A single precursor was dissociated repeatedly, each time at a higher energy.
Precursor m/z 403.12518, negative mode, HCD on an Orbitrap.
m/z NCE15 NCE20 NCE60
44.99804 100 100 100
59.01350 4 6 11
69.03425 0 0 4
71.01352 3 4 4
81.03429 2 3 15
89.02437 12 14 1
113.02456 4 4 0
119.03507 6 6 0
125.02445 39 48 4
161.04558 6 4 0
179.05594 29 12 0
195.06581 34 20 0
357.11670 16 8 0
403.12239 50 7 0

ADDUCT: [M+HCOO]-
FORMULA: C16H22O9
SMILES: C=CC1C(OC2OC(CO)C(O)C(O)C2O)OC=C2C(=O)OCCC21
NAME: Sweroside
